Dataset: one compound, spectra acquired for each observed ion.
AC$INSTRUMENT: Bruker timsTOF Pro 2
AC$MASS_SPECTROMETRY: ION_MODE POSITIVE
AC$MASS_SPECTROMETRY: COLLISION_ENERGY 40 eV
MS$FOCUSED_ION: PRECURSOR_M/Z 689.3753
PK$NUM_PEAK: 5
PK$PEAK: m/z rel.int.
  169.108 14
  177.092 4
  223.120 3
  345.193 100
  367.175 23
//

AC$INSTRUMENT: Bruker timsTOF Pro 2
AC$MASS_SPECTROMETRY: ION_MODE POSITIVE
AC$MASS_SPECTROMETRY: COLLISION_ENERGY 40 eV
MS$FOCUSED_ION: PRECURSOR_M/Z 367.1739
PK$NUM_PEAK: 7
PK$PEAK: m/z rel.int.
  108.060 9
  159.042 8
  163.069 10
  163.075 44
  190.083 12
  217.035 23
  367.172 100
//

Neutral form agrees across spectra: 344.1840 from 689.3753 as [2M+H]+, 344.1847 from 367.1739 as [M+Na]+.
formula	C18H24N4O3
fragments	from the [2M+H]+ precursor, 345.193 C18H25N4O3+; 223.120 C10H15N4O2+; 177.092 C11H13O2+; 169.108 C7H13N4O+
smiles	Cc1cc(C)cc(OCCC(=O)Nc2cnn(CC(=O)N(C)C)c2)c1
